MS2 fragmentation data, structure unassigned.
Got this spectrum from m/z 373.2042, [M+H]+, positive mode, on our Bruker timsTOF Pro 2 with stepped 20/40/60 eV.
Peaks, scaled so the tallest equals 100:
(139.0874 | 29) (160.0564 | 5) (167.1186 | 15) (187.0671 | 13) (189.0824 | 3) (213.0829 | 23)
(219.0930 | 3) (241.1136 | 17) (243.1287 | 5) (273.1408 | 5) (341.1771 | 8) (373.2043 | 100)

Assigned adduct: [M+H]+. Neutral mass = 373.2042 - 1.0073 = 372.1969 Da.
For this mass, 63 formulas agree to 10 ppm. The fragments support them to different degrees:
C21H29N2O2P +0.7 ppm, 94%
C11H27F2N8O2P +1.8 ppm, 87%
C20H25FN4O2 +2.1 ppm, 100%
C10H23F3N10O2 +3.1 ppm, 96%
Looks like C20H25FN4O2 is the answer: fragments fit, +2.1 ppm, RDBE 10.
With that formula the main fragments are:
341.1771 C19H22FN4O+, loss of methanol (CH4O)
273.1408 C16H18FN2O+, loss of C4H8N2O
243.1287 C15H16FN2+, loss of C5H10N2O2
241.1136 C15H14FN2+, loss of C5H12N2O2
213.0829 C13H10FN2+, loss of C7H16N2O2
187.0671 C11H8FN2+, loss of C9H18N2O2
160.0564 C10H7FN+, loss of C10H19N3O2
Fragment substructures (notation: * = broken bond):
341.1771 *Cc1cc(N2CCC(N3CCCNC3=O)CC2)c2cc(F)ccc2n1
273.1408 *C1CCN(c2cc(COC)nc3ccc(F)cc23)CC1
243.1287 *Cc1cc(N2CCC(*)CC2)c2cc(F)ccc2n1
241.1136 *Cc1cc(N2CCC(*)CC2)c2cc(F)ccc2n1
We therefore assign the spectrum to COCc1cc(N2CCC(N3CCCNC3=O)CC2)c2cc(F)ccc2n1, a compound of formula C20H25FN4O2.
